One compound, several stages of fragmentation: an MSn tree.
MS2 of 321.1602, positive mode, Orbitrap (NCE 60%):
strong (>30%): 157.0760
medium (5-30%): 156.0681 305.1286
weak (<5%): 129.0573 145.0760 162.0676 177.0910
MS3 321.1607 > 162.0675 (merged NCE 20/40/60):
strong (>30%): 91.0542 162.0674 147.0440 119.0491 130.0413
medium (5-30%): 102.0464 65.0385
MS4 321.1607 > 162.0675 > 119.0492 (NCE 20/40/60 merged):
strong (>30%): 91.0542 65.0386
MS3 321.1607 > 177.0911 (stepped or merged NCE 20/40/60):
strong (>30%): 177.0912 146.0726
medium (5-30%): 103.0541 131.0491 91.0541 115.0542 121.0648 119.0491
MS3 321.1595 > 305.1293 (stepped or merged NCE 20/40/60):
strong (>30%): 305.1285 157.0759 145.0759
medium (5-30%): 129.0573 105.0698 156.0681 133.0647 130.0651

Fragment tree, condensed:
C20H21N2O2+ -(C10H11N2)-> C10H10O2+ -(C2H3O)-> C8H7O+
C20H21N2O2+ -(C9H8N2)-> C11H13O2+
C20H21N2O2+ -(CH4)-> C19H17N2O2+
Question: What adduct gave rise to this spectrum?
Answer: [M+H]+
Question: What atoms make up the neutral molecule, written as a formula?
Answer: C20H20N2O2
Question: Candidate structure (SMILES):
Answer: COc1cc2c(cc1OC)CN(c1ccnc3ccccc13)CC2
